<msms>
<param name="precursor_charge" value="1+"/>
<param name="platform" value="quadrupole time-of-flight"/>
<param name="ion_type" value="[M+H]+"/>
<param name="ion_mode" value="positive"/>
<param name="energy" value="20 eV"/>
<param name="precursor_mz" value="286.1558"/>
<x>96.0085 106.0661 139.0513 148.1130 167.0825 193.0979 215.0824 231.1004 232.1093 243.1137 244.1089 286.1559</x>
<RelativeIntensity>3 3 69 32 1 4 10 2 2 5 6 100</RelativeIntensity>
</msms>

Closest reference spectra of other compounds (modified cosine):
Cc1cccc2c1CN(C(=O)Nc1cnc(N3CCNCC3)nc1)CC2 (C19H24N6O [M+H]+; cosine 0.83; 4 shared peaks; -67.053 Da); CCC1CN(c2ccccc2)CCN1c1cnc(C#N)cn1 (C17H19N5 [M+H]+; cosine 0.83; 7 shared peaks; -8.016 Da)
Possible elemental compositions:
C11H22F3N3S (-0.5 ppm), C16H19N3O2 (+2.8 ppm), C11H20ClN7 (+5.8 ppm), C9H16FN9O (+8.2 ppm); 21 CHNOPSFCl formulas within 10 ppm
Candidate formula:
C16H19N3O2
Interpreted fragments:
215.0824 C12H11N2O2+; 148.1130 C10H14N+; 139.0513 C6H7N2O2+
Putative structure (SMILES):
CCC1CN(c2ccccc2)CCN1C(=O)c1ccon1
So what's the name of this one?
2-ethyl-1-(1,2-oxazole-3-carbonyl)-4-phenylpiperazine
